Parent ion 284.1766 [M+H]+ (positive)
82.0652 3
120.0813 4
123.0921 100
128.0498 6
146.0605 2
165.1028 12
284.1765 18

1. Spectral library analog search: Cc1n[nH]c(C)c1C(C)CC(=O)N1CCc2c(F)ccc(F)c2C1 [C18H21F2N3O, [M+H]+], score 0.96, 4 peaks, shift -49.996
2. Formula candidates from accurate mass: C14H22FN3O2 (-1.0 ppm), C17H21N3O (+3.0 ppm), C7H19F2N9O (+4.5 ppm), C12H27FNO3P (-6.8 ppm); 14 CHNOPSFCl formulas within 10 ppm
3. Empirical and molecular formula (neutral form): C17H21N3O
4. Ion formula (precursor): C17H22N3O+
5. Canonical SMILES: c1(C)[nH]nc(C)c1C(C)CC(=O)N1CCc2ccccc21
6. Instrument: Bruker timsTOF Pro 2
7. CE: 20/40/60 eV combined
8. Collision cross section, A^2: 173.6
